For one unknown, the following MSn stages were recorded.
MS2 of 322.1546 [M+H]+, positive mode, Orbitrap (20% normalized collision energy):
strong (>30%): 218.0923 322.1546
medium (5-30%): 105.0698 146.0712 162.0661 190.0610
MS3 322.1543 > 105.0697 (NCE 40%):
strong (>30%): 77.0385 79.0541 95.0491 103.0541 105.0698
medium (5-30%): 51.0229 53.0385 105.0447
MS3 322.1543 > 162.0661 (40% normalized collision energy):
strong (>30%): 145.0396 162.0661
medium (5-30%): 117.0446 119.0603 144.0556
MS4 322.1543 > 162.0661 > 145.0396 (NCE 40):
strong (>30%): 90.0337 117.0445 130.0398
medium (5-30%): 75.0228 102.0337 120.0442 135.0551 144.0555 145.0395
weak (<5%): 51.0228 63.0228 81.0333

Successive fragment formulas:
C19H20N3O2+ -(C11H11N3O2)-> C8H9+
C19H20N3O2+ -(C11H12O)-> C8H8N3O+ -(H3N)-> C8H5N2O+
{"formula": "C19H19N3O2", "smiles": "CCOC(=O)c1nc(NC(C)c2ccccc2)c2ccccc2n1"}
